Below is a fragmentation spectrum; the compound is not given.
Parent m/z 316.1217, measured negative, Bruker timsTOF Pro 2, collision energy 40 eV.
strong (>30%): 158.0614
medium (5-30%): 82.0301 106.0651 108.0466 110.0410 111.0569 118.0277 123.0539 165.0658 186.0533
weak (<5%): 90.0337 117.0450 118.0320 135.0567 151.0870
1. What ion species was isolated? [M-H]-
2. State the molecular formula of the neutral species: C15H16FN5O2
3. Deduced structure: Cc1c(NC(=O)C2CC(=O)N(c3ccccc3F)C2)nnn1C
